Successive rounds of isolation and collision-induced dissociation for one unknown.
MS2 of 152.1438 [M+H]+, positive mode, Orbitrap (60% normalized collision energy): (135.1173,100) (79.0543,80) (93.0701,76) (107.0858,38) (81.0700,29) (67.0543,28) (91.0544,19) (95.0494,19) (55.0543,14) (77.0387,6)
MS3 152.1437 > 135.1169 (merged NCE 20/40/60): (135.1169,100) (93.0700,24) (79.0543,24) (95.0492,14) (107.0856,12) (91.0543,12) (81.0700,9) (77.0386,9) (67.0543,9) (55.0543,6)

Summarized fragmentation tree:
C10H18N+ -(H3N)-> C10H15+
FORMULA	C10H17N
CLASS	Amines
NAME	amantadine
SMILES	C12CC3CC(C1)CC(N)(C2)C3
